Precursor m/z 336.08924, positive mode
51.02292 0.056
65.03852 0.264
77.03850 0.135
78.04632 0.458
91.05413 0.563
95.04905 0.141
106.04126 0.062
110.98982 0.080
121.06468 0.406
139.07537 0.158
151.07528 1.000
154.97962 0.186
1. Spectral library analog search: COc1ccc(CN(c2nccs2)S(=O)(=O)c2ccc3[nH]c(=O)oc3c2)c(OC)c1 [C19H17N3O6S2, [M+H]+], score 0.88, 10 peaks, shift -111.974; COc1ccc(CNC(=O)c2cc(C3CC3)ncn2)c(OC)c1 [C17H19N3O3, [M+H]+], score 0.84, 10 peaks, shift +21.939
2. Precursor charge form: [M+H]+
3. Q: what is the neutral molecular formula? C16H17NO5S
4. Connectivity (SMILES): COc1ccc(CN(C)C(=O)c2ccc(C(=O)O)s2)c(OC)c1
5. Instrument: Orbitrap ID-X, MSn scans merged into one pseudo-MS2
6. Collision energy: stepped or merged NCE 15/20/40/60
